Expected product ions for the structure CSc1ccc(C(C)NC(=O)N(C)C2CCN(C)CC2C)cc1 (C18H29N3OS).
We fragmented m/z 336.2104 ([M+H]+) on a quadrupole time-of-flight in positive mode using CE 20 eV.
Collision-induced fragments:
Intense [>30%]: 112.1124 [C7H14N+], 143.1548 [C8H19N2+]. Moderate [5-30%]: 151.0578 [C9H11S+], 336.2109 [C18H30N3OS+].
